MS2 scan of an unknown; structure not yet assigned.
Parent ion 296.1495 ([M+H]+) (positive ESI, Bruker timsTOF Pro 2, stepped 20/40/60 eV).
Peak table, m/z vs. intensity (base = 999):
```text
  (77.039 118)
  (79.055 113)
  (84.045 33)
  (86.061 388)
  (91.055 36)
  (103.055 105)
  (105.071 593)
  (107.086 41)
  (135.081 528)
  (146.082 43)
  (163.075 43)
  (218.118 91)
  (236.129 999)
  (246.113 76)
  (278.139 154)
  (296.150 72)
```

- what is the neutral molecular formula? C15H21NO5
- Name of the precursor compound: methyl 3-[2-(2,5-dimethylphenoxy)acetamido]-2-hydroxy-2-methylpropanoate
- SMILES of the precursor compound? COC(=O)C(C)(O)CNC(=O)COc1cc(C)ccc1C
